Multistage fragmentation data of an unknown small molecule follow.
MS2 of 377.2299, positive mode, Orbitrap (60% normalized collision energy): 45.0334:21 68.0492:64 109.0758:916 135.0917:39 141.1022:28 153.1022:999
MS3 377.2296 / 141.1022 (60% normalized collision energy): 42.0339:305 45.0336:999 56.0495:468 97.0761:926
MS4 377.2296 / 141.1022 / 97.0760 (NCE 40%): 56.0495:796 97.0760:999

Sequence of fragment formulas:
C18H29N6O3+, minus C11H16N4O2 gives C7H13N2O+, minus C2H4O gives C5H9N2+
What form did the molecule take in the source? [M+H]+
So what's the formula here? C18H28N6O3
Putative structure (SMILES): c1c(N2CCC(NCc3c(C)nn(CCO)c3C)C2)n(C)c(=O)n(C)c1=O
